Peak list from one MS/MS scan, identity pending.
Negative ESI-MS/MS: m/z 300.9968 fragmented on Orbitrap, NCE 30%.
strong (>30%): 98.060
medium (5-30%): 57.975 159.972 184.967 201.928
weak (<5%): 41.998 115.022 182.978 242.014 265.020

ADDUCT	[M-H]-
FORMULA	C12H12Cl2N2OS
SMILES	C(=O)(NC(=S)Nc1ccc(Cl)cc1Cl)C1CCC1
